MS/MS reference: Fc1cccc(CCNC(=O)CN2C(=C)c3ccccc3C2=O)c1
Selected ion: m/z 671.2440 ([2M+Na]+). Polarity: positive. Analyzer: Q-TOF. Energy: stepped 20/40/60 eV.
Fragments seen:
s [>30%] | 158.0601
Ion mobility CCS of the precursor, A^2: 260.4
